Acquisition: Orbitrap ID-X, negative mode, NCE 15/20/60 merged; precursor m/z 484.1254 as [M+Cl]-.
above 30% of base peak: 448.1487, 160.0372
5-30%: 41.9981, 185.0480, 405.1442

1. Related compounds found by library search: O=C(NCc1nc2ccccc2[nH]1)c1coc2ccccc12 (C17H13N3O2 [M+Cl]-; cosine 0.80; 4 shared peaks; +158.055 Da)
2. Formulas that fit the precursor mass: C15H30F2N3O6PS (-0.2 ppm), C28H23N3OS (-0.4 ppm), C22H22F3N3O4 (-0.5 ppm), C18H26F6NO3P (+1.2 ppm); 114 CHNOPSFCl formulas within 5 ppm
3. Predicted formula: C22H22F3N3O4
4. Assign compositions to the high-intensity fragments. 448.1487 C22H21F3N3O4-; 405.1442 C21H20F3N2O3-; 160.0372 C7H5F3N-; 41.9981 CNO-
5. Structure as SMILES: COCCOc1ccc(C2NC(=O)NC(C)=C2C(=O)Nc2ccccc2C(F)(F)F)cc1
